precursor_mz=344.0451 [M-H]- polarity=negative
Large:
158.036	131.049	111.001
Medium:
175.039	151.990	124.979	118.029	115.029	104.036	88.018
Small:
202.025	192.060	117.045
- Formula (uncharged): C16H12ClN3O4
- Top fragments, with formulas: 158.036 C8H4N3O-, 151.990 C7H3ClNO-, 124.979 C6H2ClO-, 118.029 C7H4NO-, 117.045 C7H5N2-, 115.029 C7H3N2-, 111.001 C6H4Cl-, 88.018 C6H2N-
- Candidate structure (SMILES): COc1ccc(Cl)cc1C(=O)Nc1cccc(-c2noc(=O)[nH]2)c1
- Which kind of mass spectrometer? Bruker timsTOF Pro 2
- CE: 60 eV
- Collision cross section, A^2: 184.4
